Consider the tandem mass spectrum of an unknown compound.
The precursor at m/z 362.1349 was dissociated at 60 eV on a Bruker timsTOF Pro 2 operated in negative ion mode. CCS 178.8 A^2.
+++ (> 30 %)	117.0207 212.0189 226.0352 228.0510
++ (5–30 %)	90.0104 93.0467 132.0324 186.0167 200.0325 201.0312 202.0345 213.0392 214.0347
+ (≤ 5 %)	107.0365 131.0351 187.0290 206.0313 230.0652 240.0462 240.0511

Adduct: [M-H]-
Precursor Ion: C16H15F3N7-
Fragments: 228.0510 C8H5F3N5-, 212.0189 C7HF3N5-, 117.0207 C5HN4-
Formula: C16H16F3N7
Rdbe: 11
Groups: pyridine; imidazole; pyrimidine; trifluoromethyl
Smiles: FC(F)(F)c1nc(N2CCCN(c3ccccn3)CC2)c2nc[nH]c2n1
